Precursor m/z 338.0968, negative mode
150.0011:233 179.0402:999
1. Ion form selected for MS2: [M-H]-
2. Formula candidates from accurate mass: C18H17N3O2S (-0.2 ppm), C10H18F5N3O2S (+0.3 ppm), C10H13N9O5 (+0.3 ppm), C13H20F2NO5P (-1.9 ppm), C11H20ClFN5O2P (+4.0 ppm); 36 CHNOPSFCl formulas within 5 ppm
3. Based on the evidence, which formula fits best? C18H17N3O2S
4. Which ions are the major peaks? 179.0402 C9H9NOS-
5. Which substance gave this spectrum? N-(4-{[(5-PHENYL-1,3,4-OXADIAZOL-2-YL)METHYL]SULFANYL}PHENYL)PROPANAMIDE
6. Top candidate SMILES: CCC(=O)Nc1ccc(SCc2nnc(-c3ccccc3)o2)cc1
7. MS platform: Orbitrap ID-X
8. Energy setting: NCE 30%
